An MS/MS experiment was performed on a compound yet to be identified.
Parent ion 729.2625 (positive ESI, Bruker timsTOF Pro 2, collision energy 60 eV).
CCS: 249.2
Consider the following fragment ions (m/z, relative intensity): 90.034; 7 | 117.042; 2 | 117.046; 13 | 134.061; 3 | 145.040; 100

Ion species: [2M+H]+
What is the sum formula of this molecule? C18H16N6O3
What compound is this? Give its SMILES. CNC(=O)C1CN(C(=O)c2cccc(-n3cnnn3)c2)c2ccccc2O1
